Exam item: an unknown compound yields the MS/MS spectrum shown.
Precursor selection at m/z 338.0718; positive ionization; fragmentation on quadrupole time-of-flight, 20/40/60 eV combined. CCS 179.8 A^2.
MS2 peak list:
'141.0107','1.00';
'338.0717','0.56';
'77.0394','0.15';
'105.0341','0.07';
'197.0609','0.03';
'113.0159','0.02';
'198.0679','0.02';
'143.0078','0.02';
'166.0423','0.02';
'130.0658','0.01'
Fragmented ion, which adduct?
[M+H]+
Which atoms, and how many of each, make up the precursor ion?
C17H18Cl2NO2+
Assign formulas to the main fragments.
141.0107 C7H6ClO+; 105.0341 C7H5O+; 77.0394 C6H5+
Composition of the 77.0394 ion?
C6H5+
Is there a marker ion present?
77.0394 = phenyl
What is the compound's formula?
C17H17Cl2NO2
Connectivity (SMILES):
Oc1cccc(CN2CCOC(c3ccc(Cl)cc3)C2)c1Cl
